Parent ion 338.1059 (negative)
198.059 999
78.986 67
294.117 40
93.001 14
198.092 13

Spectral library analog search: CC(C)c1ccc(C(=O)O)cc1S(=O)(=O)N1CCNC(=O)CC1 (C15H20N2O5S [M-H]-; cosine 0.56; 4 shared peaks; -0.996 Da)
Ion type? [M-H]-
Formula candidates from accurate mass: C10H22N5O4PS (+0.5 ppm), C10H19F5N3O2P (-1.0 ppm), C16H21NO5S (-2.6 ppm), C7H20F3N7OS2 (+2.6 ppm); 32 CHNOPSFCl formulas within 5 ppm
What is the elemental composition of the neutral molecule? C16H21NO5S
Annotated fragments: 294.117 C15H20NO3S-; 198.059 C9H12NO2S-; 78.986 CH3O2S-
Proposed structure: CS(=O)(=O)CCc1ccc(NC(=O)C2(C(=O)O)CCCC2)cc1
Instrument: Orbitrap ID-X
Which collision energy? 20% (normalized)
